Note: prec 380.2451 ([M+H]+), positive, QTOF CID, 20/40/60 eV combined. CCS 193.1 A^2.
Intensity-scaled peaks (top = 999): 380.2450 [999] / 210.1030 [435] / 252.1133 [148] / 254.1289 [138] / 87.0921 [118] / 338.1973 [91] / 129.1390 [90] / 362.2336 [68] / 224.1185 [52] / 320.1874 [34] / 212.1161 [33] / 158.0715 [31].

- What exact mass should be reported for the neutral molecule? 379.2372
- Interpreted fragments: 362.2336 C22H28N5+, 338.1973 C19H24N5O+, 254.1289 C15H16N3O+, 252.1133 C15H14N3O+, 224.1185 C14H14N3+, 210.1030 C13H12N3+, 129.1390 C7H17N2+, 87.0921 C4H11N2+
- Which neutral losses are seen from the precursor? H2O (water) to 362.2336, C3H6 (propene) to 338.1973
- So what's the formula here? C22H29N5O
- Which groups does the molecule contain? amide, tertiary amine, benzene ring, piperazine, pyrazole, pyrimidine
- Structure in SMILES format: Cc1nc2c3ccccc3nn2c(C)c1CCC(=O)N1CCN(C(C)C)CC1
